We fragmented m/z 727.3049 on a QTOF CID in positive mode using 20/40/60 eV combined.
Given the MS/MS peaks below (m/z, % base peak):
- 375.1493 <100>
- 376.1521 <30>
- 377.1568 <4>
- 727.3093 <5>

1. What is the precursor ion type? [2M+Na]+
2. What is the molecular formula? C21H21FN2O2
